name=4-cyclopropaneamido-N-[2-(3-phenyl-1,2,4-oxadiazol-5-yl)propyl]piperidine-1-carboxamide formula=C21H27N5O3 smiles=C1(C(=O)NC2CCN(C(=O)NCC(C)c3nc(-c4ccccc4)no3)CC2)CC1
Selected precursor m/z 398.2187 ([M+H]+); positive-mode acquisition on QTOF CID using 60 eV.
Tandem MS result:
127.088	100
84.082	35
145.040	8
119.062	6
82.066	3
99.056	3
84.045	3
137.041	2
101.108	2
109.046	2
152.108	2
Collision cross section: 187.7
